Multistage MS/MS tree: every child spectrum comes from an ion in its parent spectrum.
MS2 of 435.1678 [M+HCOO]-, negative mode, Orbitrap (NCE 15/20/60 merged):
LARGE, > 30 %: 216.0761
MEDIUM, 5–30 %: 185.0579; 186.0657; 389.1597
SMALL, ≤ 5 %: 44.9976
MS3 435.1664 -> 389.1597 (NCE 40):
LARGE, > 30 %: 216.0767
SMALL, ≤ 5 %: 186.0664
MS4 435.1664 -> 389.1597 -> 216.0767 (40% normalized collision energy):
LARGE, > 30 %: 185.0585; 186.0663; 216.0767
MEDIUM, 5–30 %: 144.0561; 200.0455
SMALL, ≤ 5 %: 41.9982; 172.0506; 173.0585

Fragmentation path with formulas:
C23H23N4O5- -(CH2O2)-> C22H21N4O3- -(C11H11NO)-> C11H10N3O2-
Formula: C22H22N4O3
Smiles: COCc1cc(=O)n(CC(=O)Nc2ccc3c(c2)CCC3)c(-c2ccncc2)n1
